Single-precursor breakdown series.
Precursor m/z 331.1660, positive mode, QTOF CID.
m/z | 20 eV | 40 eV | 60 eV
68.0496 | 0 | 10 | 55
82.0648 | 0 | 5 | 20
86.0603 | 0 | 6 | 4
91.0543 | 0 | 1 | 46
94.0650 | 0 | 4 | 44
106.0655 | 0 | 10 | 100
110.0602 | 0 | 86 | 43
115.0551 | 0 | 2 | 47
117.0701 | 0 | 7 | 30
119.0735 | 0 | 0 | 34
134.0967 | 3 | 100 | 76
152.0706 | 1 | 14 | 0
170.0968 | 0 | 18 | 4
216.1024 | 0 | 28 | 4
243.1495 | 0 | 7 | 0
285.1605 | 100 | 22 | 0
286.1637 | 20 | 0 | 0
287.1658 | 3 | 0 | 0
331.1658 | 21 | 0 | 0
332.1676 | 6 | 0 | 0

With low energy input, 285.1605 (C17H21N2O2+) is the prominent product ion; with high energy input, 106.0655 (C7H8N+) is.
Adduct: [M+H]+
Fragments: 285.1605 C17H21N2O2+; 216.1024 C13H14NO2+; 170.0968 C12H12N+; 152.0706 C8H10NO2+; 134.0967 C9H12N+; 119.0735 C8H9N+; 117.0701 C9H9+; 115.0551 C9H7+
Formula: C18H22N2O4
Smiles: Cc1noc(C)c1CCC(=O)Nc1ccc(C(C)(C)C(=O)O)cc1
